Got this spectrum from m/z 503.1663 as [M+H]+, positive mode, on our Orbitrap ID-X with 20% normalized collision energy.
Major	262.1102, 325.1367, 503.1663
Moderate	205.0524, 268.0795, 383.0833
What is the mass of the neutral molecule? 502.1594. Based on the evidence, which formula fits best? C28H27ClN4OS. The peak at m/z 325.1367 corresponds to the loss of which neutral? C9H7ClN2. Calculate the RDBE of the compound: 17. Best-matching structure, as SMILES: Cc1ccc(NCCN(C)CCNc2ccnc3cc(Cl)ccc23)c2c(=O)c3ccccc3sc12.
